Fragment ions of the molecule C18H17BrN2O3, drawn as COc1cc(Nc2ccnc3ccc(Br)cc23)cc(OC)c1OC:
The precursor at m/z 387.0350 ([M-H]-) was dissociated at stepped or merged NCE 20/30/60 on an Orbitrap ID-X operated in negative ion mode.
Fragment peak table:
DOMINANT, >30% at m/z 284.966 312.961 356.987 [C16H10BrN2O3-] 372.010 [C17H13BrN2O3-] 387.034 [C18H16BrN2O3-].
INTERMEDIATE, 5-30% at m/z 78.919 [Br-] 313.969 328.992 [C15H10BrN2O2-].
MINOR, <5% at m/z 150.916 168.926.
